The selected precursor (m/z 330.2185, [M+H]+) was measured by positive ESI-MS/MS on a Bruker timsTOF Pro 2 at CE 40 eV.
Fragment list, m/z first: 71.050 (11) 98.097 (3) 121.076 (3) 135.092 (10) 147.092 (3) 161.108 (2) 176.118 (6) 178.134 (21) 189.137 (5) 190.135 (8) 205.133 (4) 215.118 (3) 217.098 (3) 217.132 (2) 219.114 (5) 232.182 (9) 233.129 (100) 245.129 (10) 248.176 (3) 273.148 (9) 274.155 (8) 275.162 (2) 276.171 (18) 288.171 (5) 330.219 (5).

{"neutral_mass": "329.2103", "precursor_ion": "C19H28N3O2+", "fragments": "276.171 C15H22N3O2+; 233.129 C13H17N2O2+; 178.134 C10H16N3+", "formula": "C19H27N3O2", "groups": "amide, tertiary amine, aniline nitrogen, benzene ring, piperazine", "name": "N-{3-[4-(cyclopropylmethyl)piperazin-1-yl]phenyl}oxolane-2-carboxamide", "smiles": "N1(c2cccc(NC(=O)C3CCCO3)c2)CCN(CC2CC2)CC1"}
